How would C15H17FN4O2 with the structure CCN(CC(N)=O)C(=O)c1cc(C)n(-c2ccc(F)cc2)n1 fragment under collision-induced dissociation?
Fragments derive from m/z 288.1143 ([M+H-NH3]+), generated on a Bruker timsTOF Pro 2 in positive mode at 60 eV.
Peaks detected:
95.030|0.08
107.029|0.15
133.032|0.27
134.041|0.49
148.056|0.16
155.061|0.09
160.044|1.00
203.061|0.17
